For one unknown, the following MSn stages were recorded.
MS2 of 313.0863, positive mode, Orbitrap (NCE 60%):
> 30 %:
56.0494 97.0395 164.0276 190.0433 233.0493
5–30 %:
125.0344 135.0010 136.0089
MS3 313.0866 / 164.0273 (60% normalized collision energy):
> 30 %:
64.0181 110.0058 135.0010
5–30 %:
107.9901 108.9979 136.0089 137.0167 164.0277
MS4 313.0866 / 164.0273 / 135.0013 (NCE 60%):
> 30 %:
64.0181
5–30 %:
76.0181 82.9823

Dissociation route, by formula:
C14H13N6OS+, minus C7H7N3O gives C7H6N3S+, minus CH3N gives C6H3N2S+
{"adduct": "[M+H]+", "formula": "C14H12N6OS", "smiles": "O=C(NC1CN(c2ncnc3ccsc23)C1)c1cnccn1"}
